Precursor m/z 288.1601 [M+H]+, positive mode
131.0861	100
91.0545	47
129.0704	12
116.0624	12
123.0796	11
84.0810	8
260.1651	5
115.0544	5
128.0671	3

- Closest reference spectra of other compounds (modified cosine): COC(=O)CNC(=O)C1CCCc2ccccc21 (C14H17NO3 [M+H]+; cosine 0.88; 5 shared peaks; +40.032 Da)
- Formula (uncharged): C17H21NO3
- Which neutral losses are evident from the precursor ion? CO (carbon monoxide) to 260.1651
- Groups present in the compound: carboxylic acid, amide, benzene ring, pyrrolidine
- SMILES: Cc1ccccc1C1(C(=O)N2CCC(C)(C(=O)O)C2)CC1
- Instrument: Bruker timsTOF Pro 2
- CE: 40 eV
- Collision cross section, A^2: 164.3
